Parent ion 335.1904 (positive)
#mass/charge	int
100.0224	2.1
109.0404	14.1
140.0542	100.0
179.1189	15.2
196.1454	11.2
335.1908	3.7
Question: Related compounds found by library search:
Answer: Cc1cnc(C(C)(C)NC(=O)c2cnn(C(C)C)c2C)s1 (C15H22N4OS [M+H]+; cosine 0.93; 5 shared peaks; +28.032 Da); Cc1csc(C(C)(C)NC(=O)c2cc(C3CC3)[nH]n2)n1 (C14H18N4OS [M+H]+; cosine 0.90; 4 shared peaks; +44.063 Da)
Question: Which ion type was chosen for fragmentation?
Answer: [M+H]+
Question: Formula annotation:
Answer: C17H26N4OS
Question: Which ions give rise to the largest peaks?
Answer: 179.1189 C10H15N2O+, 140.0542 C7H10NS+, 109.0404 C5H5N2O+
Question: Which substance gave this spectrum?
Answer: 5-methyl-N-[2-(4-methyl-1,3-thiazol-2-yl)propan-2-yl]-1-(pentan-3-yl)-1H-pyrazole-3-carboxamide
Question: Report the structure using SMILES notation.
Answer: CCC(CC)n1nc(C(=O)NC(C)(C)c2nc(C)cs2)cc1C
Question: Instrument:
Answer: Bruker timsTOF Pro 2
Question: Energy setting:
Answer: 20/40/60 eV combined
Question: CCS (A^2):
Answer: 184.9
